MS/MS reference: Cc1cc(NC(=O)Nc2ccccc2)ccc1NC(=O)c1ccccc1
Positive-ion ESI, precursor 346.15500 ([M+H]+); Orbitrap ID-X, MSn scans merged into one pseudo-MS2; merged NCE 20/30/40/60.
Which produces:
51.02285/0.246 77.03843/0.287(C6H5+) 94.06488/0.485(C6H8N+) 95.04896/0.204 105.03327/1.000(C7H5O+) 106.06484/0.119(C7H8N+) 121.07570/0.065(C7H9N2+) 147.05503/0.092(C8H7N2O+) 161.07070/0.040(C9H9N2O+) 227.11781/0.341(C14H15N2O+) 253.09703/0.800(C15H13N2O2+) 346.15447/0.691(C21H20N3O2+)
